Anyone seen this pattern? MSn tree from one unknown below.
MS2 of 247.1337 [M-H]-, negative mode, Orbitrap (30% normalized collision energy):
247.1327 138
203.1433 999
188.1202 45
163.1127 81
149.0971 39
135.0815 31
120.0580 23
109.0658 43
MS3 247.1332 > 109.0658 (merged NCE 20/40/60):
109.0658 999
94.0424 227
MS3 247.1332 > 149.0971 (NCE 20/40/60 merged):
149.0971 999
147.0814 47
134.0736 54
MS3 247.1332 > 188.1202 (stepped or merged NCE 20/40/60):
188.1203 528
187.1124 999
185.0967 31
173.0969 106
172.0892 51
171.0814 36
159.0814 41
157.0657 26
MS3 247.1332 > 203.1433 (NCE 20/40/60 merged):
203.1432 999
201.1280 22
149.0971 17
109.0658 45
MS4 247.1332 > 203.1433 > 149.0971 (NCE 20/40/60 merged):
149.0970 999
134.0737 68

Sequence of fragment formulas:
C15H19O3- -(C8H10O2)-> C7H9O-
C15H19O3- -(C5H6O2)-> C10H13O-
C15H19O3- -(C2H3O2)-> C13H16O-
C15H19O3- -(CO2)-> C14H19O- -(C4H6)-> C10H13O-
FORMULA: C15H20O3
CLASS: Lipids and lipid-like molecules > Prenol lipids > Sesquiterpenoids
SMILES: C1(C)CCC(C(=C)C(=O)O)CC2=C(C)C(=O)CC21
NAME: Rupestonic acid
